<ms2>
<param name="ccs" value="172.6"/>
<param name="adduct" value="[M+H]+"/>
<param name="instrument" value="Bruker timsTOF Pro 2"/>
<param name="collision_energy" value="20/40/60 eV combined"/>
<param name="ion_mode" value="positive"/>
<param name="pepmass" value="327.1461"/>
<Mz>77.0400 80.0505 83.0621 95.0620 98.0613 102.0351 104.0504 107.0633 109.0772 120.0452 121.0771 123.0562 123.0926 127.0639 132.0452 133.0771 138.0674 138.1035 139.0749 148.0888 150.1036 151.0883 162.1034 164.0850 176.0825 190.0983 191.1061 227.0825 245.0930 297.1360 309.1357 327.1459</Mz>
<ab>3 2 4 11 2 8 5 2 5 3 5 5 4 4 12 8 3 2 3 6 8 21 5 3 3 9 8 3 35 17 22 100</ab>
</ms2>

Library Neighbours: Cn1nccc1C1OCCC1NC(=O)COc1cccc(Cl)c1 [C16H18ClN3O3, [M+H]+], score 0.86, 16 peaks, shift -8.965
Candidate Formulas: C15H23N2O4P (-2.2 ppm), C17H18N4O3 (+2.9 ppm), C12H24F2N4S2 (-6.8 ppm), C7H19ClF4N8 (+9.5 ppm); 44 CHNOPSFCl formulas within 10 ppm
Formula: C17H18N4O3
Precursor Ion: C17H19N4O3+
Fragments: 309.1357 C17H17N4O2+, 297.1360 C16H17N4O2+, 245.0930 C13H13N2O3+, 151.0883 C8H11N2O+, 132.0452 C8H6NO+
Groups: amide; nitrile; benzene ring; pyrazole
Smiles: Cn1nccc1C1OCCC1NC(=O)COc1ccccc1C#N
